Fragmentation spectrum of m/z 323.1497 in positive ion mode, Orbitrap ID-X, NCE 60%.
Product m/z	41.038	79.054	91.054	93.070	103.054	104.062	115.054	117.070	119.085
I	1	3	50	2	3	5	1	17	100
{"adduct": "[M+H]+", "formula": "C18H18N4O2", "fragments": "119.085 C9H11+; 117.070 C9H9+; 91.054 C7H7+", "diagnostic_ions": "91.054 = benzyl/tropylium", "smiles": "CCc1ccc(CNC(=O)Cc2nnc(-c3ccccn3)o2)cc1", "name": "N-[(4-ETHYLPHENYL)METHYL]-2-[5-(PYRIDIN-2-YL)-1,3,4-OXADIAZOL-2-YL]ACETAMIDE"}
